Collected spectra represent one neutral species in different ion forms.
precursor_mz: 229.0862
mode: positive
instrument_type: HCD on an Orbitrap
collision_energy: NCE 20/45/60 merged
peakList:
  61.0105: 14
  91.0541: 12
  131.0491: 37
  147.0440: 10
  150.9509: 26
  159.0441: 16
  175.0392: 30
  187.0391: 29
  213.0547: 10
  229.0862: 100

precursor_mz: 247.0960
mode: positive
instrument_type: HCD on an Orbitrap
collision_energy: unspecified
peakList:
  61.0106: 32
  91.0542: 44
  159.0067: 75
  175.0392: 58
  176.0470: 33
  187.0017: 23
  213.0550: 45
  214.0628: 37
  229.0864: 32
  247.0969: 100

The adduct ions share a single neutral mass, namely 246.0895 from 229.0862 as [M+H-H2O]+, 246.0887 from 247.0960 as [M+H]+.
- Molecular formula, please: C14H14O4
- Main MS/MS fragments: from the [M+H-H2O]+ precursor, 187.0391 C11H7O3+, 175.0392 C10H7O3+, 159.0441 C10H7O2+, 131.0491 C9H7O+, 91.0541 C7H7+
- Structure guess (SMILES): CC1(C)Oc2cc3oc(=O)ccc3cc2CC1O
- Which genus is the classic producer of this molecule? Angelica
